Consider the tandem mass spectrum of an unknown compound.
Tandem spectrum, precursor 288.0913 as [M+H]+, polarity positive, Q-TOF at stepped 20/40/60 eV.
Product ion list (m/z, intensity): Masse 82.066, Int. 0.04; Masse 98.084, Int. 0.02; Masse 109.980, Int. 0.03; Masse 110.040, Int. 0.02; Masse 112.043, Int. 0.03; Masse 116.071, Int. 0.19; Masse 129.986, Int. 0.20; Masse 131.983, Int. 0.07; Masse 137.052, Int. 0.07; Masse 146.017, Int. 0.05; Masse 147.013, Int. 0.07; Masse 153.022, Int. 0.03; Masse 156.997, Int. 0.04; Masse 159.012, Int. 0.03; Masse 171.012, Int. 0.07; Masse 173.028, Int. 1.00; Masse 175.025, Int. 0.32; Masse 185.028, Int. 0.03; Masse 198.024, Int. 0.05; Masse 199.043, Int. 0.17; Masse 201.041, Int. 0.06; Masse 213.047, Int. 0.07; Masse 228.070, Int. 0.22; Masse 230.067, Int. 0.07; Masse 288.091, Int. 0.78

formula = C12H15ClFN3O2
smiles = COC(=O)CN1CCN(c2ncc(Cl)cc2F)CC1
